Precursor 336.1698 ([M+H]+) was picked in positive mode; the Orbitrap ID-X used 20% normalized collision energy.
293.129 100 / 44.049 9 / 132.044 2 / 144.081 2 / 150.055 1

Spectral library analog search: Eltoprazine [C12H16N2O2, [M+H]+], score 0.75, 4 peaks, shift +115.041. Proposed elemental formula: C20H21N3O2. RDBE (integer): 12. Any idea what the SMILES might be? CN1CCc2c(c3ccccc3n2Cc2ccc(C(=O)NO)cc2)C1. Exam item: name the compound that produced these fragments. Tubastatin A.
